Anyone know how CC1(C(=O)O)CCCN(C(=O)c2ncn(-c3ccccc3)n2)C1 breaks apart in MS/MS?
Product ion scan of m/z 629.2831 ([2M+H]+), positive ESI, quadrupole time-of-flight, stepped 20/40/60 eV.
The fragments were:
172.051;53
269.140;503
297.136;51
315.146;999
